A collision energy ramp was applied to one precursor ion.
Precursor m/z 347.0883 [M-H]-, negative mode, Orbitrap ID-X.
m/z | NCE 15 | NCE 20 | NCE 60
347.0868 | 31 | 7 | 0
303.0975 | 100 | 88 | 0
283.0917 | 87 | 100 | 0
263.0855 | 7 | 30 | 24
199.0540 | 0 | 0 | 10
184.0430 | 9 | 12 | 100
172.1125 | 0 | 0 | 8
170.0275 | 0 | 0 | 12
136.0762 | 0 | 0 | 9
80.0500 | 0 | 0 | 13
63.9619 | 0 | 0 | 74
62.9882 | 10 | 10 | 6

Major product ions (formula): 303.0975 C13H17F2N2O2S-, 283.0917 C13H16FN2O2S-, 263.0855 C13H15N2O2S-, 63.9619 O2S-. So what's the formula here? C14H18F2N2O4S. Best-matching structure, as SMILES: CN(C)c1cccc(S(=O)(=O)N2CCC(F)(F)C(C(=O)O)C2)c1.
